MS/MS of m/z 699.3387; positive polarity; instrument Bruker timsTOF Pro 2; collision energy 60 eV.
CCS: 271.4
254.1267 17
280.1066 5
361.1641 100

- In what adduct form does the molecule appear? [2M+Na]+
- Predicted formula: C19H22N4O2
- Top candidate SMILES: Cc1cc[nH]c1C(=O)NCC1CC(=O)N(C2CC2)C1c1cccnc1
